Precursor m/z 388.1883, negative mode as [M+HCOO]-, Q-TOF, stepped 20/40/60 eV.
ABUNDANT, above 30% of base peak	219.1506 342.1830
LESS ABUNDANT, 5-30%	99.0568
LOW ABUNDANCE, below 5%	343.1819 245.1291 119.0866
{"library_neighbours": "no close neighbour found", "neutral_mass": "343.1896", "formula": "C19H25N3O3", "fragments": "342.1830 C19H24N3O3-, 245.1291 C14H17N2O2-, 219.1506 C13H19N2O-, 119.0866 C9H11-, 99.0568 C4H7N2O-", "smiles": "C(NC(=O)NCC(=O)NC(C)C(C)(C)c1ccccc1)c1ccco1"}
